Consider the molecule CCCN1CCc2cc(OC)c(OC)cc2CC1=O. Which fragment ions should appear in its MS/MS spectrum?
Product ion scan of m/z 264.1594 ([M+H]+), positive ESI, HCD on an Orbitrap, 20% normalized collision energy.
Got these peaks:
strong (>30%): 264.159 [C15H22NO3+]
medium (5-30%): 72.081 [C4H10N+] 165.091 [C10H13O2+] 179.106 [C11H15O2+] 236.164 [C14H22NO2+]
weak (<5%): 177.091 [C11H13O2+]
